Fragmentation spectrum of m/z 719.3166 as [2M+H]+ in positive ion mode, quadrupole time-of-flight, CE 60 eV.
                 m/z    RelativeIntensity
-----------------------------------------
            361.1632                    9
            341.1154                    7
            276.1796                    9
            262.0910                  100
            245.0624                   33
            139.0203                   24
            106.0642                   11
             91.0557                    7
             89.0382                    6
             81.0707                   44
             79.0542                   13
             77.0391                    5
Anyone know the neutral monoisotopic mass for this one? 359.1555. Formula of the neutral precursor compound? C20H25NO3S. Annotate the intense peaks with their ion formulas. 262.0910 C14H16NO2S+, 139.0203 C7H7OS+, 106.0642 C7H8N+, 91.0557 C7H7+, 89.0382 C7H5+, 81.0707 C6H9+, 79.0542 C6H7+, 77.0391 C6H5+. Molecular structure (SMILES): c1cc(S(=O)(=O)c2ccc(CNC3CC(O)C3(C)C)cc2)ccc1C. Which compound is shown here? 2,2-dimethyl-3-({[4-(4-methylbenzenesulfonyl)phenyl]methyl}amino)cyclobutan-1-ol.
